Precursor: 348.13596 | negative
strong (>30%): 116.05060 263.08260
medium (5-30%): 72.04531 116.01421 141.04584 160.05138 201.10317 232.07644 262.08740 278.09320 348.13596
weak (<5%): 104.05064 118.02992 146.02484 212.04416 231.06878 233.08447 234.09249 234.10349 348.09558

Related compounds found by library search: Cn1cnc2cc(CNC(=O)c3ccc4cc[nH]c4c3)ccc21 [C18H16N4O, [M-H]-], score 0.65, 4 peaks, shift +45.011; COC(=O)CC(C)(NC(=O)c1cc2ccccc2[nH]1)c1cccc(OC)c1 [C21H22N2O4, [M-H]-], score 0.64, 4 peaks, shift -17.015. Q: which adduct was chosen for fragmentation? [M-H]-. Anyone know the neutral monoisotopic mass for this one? 349.1426. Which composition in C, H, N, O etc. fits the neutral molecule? C20H19N3O3. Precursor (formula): C20H18N3O3-. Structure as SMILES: CNC(=O)C1Cc2c([nH]c3ccccc23)C(c2ccc3c(c2)OCO3)N1. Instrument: Orbitrap ID-X, MSn scans merged into one pseudo-MS2. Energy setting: stepped or merged NCE 20/30/40/60.
